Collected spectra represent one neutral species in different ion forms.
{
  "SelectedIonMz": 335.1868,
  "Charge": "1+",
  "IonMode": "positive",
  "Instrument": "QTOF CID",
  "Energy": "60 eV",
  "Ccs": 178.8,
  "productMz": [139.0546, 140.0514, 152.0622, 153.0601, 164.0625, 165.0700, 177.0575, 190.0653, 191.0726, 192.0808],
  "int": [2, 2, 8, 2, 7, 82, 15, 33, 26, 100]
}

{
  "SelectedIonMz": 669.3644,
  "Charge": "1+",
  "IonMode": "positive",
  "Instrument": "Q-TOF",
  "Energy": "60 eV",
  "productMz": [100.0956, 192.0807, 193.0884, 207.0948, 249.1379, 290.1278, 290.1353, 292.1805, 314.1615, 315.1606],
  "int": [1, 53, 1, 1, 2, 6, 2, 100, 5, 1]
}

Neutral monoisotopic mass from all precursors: 334.1795 from 335.1868 as [M+H]+, 334.1786 from 669.3644 as [2M+H]+.
Give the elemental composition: C20H22N4O. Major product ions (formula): from the [2M+H]+ precursor, 292.1805 C19H22N3+, 290.1278 C18H16N3O+, 192.0807 C14H10N+. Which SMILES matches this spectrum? N#Cc1ccccc1-c1ccc(CN2CCCN(C(N)=O)CC2)cc1.
